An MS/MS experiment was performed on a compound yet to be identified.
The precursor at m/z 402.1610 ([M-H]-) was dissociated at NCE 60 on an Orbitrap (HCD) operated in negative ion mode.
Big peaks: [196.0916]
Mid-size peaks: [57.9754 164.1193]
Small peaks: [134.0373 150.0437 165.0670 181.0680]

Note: [M-H]- assumed; M = 402.1610 + 1.0073 = 403.1683 Da.
Only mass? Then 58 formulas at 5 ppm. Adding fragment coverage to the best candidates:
C19H25N5O3S +1.2 ppm, 100%
C16H26FN5O4S -1.7 ppm, 100%
C17H30N3O4PS -2.9 ppm, 100%
C14H26ClN9OS +3.3 ppm, 100%
Candidate C19H25N5O3S preferred (+1.2 ppm, RDBE 10); candidates such as C16H26FN5O4S achieve the same coverage only with more heteroatom kinds.
Peak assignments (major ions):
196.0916 C9H14N3S-, loss of C10H10N2O3
164.1193 C9H14N3-, loss of C10H10N2O3S
57.9754 CNS-, loss of C18H24N4O3
Suggested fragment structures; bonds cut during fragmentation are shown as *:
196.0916 *Sc1nnc(C2CCCCC2)n1C
164.1193 *c1nnc(C2CCCCC2)n1C
Result: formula C19H25N5O3S, SMILES COc1ccc(C(=O)NNC(=O)CSc2nnc(C3CCCCC3)n2C)cc1
